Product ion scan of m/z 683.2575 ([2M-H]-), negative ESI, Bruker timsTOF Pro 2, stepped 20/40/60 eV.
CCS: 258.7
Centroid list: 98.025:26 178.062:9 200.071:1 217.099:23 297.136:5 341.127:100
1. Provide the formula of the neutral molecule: C17H18N4O4
2. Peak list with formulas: 297.136 C16H17N4O2-, 217.099 C12H13N2O2-, 178.062 C8H8N3O2-, 98.025 C4H4NO2-
3. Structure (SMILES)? Cc1ccc(N2CC(C(=O)Nc3ccn(CC(=O)O)n3)CC2=O)cc1
